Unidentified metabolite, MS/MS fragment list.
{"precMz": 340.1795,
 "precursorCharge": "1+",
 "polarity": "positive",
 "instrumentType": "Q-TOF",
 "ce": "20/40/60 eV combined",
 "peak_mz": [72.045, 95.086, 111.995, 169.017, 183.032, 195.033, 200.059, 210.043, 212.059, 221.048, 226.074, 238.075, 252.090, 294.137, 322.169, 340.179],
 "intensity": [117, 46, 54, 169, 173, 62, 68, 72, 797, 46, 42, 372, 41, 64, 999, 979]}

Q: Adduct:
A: [M+H]+
Q: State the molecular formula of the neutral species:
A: C17H26ClN3O2
Q: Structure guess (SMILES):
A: CN(C)C(=O)c1cnc(N2CCC(C(C)(C)C)C(O)C2)c(Cl)c1
Q: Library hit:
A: 6-(4-tert-butyl-3-hydroxypiperidin-1-yl)-5-chloro-N,N-dimethylpyridine-3-carboxamide
